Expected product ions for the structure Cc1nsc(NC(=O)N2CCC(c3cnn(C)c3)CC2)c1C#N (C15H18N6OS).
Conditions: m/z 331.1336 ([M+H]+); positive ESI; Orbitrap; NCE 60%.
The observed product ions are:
strong (>30%): 95.0601 [C5H7N2+]
medium (5-30%): 149.1072 [C9H13N2+] 164.0818 [C8H10N3O+] 107.0601 [C6H7N2+] 121.0758 [C7H9N2+] 135.0915 [C8H11N2+] 94.0649 [C6H8N+] 108.0805 [C7H10N+] 147.0916 [C9H11N2+] 166.0070 [C6H4N3OS+] 67.0539 [C5H7+] 84.0805 [C5H10N+] 83.0601 [C4H7N2+]
weak (<5%): 80.0492 [C5H6N+] 133.0759 [C8H9N2+] 93.0570 [C6H7N+] 164.1182 [C9H14N3+] 134.0837 [C8H10N2+] 56.0493 [C3H6N+] 109.0758 [C6H9N2+]
